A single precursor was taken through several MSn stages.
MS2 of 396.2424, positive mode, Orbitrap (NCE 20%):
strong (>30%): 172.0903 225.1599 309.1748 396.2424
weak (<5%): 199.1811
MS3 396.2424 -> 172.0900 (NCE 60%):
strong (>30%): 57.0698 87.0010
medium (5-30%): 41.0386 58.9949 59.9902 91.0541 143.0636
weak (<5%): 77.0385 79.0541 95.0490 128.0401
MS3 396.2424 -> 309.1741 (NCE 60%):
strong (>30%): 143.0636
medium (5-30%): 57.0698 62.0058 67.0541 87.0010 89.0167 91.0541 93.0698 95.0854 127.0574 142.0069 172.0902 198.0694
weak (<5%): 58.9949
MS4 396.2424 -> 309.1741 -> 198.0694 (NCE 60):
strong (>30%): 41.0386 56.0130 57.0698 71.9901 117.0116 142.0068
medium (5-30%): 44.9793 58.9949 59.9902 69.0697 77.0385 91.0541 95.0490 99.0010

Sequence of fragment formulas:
C19H34N5O2S+ -(C12H20N2O2)-> C7H14N3S+
C19H34N5O2S+ -(C4H9NO)-> C15H25N4OS+ -(C7H13N)-> C8H12N3OS+
Q: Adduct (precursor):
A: [M+H]+
Q: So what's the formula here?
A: C19H33N5O2S
Q: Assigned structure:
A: CC(C)(C)c1nnc(CNC(=O)NCC2(N3CCOCC3)CCCCC2)s1
